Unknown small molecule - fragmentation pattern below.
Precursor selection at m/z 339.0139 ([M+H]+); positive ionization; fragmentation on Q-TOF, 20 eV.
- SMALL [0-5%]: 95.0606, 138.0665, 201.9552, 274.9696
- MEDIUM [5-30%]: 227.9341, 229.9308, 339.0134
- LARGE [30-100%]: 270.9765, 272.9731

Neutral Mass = 338.0063
Precursor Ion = C13H12ClN4OS2+
Fragments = 270.9765 C10H8ClN2OS2+, 227.9341 C8H3ClNOS2+, 138.0665 C6H8N3O+
Formula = C13H11ClN4OS2
Rdbe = 10
Groups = amide, thiophene, pyrazole, thiazole, aryl chloride
Smiles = O=C(NCCn1cccn1)c1cnc(-c2ccc(Cl)s2)s1
Name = 2-(5-chlorothiophen-2-yl)-N-[2-(1H-pyrazol-1-yl)ethyl]-1,3-thiazole-5-carboxamide
